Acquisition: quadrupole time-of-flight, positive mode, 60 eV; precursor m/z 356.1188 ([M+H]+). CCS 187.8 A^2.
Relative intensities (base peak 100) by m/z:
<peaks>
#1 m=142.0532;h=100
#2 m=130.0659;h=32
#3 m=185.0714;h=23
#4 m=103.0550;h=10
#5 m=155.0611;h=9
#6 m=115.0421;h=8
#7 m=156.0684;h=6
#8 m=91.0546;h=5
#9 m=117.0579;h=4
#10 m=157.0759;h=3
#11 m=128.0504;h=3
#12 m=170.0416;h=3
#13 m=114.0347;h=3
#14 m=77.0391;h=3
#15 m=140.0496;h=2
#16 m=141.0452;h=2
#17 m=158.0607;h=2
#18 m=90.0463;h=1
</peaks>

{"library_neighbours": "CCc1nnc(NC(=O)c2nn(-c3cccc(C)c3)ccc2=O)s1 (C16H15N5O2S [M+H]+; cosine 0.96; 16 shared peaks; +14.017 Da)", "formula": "C17H17N5O2S", "groups": "amide, benzene ring", "smiles": "Cc1ccc(-n2ccc(=O)c(C(=O)Nc3nnc(C(C)C)s3)n2)cc1"}
